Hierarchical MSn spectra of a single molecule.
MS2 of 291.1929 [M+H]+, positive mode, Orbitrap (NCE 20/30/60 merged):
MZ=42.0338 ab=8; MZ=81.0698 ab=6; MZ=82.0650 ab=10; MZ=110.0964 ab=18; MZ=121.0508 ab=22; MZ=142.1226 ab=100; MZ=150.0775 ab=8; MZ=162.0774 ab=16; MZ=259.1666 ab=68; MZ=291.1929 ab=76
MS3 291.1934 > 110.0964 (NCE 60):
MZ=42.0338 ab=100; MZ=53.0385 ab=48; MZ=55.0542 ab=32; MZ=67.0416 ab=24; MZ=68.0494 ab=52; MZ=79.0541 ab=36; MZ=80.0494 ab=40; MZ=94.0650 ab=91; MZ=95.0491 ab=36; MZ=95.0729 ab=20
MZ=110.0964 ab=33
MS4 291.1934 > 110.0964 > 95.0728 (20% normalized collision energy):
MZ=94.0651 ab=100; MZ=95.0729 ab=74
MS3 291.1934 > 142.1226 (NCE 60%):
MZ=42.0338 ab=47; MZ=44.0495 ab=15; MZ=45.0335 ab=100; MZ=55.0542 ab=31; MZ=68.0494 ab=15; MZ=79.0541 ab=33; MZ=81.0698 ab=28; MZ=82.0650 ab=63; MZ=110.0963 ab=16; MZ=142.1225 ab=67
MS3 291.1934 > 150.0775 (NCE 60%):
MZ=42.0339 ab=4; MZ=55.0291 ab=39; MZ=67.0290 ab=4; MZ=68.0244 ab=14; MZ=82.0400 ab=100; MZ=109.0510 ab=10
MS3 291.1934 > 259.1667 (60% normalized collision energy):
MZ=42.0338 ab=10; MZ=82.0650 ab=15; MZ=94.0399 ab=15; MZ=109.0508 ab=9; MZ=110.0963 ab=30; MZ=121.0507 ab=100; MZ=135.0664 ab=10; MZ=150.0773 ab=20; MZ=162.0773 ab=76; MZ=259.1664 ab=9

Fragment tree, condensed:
C14H23N6O+ -(C7H11N5O)-> C7H12N+ -(CH3)-> C6H9N+
C14H23N6O+ -(C6H7N5)-> C8H16NO+
C14H23N6O+ -(C8H15NO)-> C6H8N5+
C14H23N6O+ -(CH4O)-> C13H19N6+
{"formula": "C14H22N6O", "smiles": "COCC1(CNc2nccn3c(C)nnc23)CCNCC1"}
